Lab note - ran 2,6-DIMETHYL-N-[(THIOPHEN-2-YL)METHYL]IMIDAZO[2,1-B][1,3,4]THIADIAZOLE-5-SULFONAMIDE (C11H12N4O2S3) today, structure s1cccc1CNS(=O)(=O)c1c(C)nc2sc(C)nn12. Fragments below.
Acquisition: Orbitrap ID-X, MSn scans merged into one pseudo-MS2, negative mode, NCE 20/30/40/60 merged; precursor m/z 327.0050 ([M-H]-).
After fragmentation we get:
s, 30-100%:
63.9623 64.9702 82.9961 175.9840 327.0039
m, 5-30%:
44.9980 190.9274
w, 0-5%:
48.9752 56.9803 57.9755 157.9742
